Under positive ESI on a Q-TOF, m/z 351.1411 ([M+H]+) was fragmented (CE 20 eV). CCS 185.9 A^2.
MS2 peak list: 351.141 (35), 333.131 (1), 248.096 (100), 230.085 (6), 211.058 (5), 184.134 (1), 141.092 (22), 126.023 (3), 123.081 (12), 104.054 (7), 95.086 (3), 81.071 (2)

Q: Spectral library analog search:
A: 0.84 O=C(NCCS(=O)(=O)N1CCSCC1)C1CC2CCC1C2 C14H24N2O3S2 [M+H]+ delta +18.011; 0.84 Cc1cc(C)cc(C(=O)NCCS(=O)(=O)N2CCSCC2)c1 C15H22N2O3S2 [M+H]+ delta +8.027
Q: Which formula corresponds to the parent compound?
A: C14H26N2O4S2
Q: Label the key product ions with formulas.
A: 248.096 C10H18NO4S+, 230.085 C10H16NO3S+, 141.092 C8H13O2+, 123.081 C8H11O+, 104.054 C4H10NS+
Q: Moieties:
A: amide; sulfonamide; thioether
Q: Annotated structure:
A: CC1CCC(CCC(=O)NCCS(=O)(=O)N2CCSCC2)O1
